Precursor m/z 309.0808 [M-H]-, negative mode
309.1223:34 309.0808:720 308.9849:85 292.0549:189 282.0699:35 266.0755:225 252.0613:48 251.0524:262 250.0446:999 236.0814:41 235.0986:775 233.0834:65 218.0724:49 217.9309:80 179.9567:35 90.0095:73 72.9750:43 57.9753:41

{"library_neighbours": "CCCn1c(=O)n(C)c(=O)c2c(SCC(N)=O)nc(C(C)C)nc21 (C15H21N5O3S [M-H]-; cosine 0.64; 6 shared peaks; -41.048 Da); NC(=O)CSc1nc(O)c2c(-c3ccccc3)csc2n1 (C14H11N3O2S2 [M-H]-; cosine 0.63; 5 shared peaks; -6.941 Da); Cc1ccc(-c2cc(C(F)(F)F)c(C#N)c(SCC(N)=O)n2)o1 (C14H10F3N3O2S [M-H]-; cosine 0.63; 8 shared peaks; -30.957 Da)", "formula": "C16H14N4OS", "smiles": "N#Cc1c(SCC(N)=O)nc2c(c1-c1cccnc1)CCC2", "instrument": "Orbitrap ID-X", "collision_energy": "NCE 20/30/60 merged"}
